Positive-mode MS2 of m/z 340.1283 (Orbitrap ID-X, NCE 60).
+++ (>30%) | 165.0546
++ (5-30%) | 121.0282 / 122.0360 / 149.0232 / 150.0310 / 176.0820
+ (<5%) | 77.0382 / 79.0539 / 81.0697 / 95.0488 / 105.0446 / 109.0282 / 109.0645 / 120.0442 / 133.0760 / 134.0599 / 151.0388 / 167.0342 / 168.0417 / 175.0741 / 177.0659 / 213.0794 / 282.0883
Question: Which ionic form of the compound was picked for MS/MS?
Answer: [M+H]+
Question: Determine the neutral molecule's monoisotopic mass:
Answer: 339.1219
Question: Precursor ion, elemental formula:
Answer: C18H18N3O4+
Question: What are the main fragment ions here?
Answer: 176.0820 C9H10N3O+, 165.0546 C9H9O3+, 151.0388 C8H7O3+, 150.0310 C8H6O3+, 149.0232 C8H5O3+, 121.0282 C7H5O2+, 120.0442 C7H6NO+, 95.0488 C6H7O+
Question: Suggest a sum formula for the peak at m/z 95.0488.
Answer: C6H7O+
Question: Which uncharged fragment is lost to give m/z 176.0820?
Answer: C9H8O3
Question: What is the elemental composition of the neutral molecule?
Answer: C18H17N3O4
Question: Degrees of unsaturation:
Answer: 12
Question: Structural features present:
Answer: amide, methoxy, benzene ring
Question: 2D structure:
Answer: c1(-c2nnc(C)o2)ccc(NC(=O)c2cccc(OC)c2OC)cc1
